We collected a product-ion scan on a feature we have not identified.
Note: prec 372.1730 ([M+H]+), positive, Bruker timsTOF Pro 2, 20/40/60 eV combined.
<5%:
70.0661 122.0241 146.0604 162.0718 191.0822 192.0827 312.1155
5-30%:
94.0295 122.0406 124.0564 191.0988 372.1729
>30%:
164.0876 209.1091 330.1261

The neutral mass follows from [M+H]+ as 372.1730 - 1.0073 = 371.1657 Da.
There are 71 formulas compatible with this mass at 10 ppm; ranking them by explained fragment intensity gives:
C20H22FN3O3 +3.2 ppm, 100%
C18H19F2N7 -3.4 ppm, 97%
C18H24F3N3S +3.8 ppm, 82%
In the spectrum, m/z 122.0241 is attributed to C6H4NO2+ from C20H22FN3O3, which C18H19F2N7 cannot reproduce.
Taking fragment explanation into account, C20H22FN3O3 ranks highest (+3.2 ppm; RDBE 11).
The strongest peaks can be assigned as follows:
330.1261 C17H17FN3O3+, loss of propene (C3H6)
209.1091 C11H14FN2O+, loss of C9H9NO2
191.0988 C11H12FN2+, loss of C9H11NO3
164.0876 C10H11FN+, loss of C10H12N2O3
122.0406 C7H5FN+, loss of C13H18N2O3
Here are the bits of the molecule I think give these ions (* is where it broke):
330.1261 *Oc1cccnc1C(=O)NC1CCCN(c2ccccc2F)C1=O
209.1091 *NC1CCCN(c2ccccc2F)C1=O
122.0406 *CN(*)c1ccccc1F
Identification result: N-[1-(2-fluorophenyl)-2-oxopiperidin-3-yl]-3-(propan-2-yloxy)pyridine-2-carboxamide (C20H22FN3O3) with SMILES CC(C)Oc1cccnc1C(=O)NC1CCCN(c2ccccc2F)C1=O.
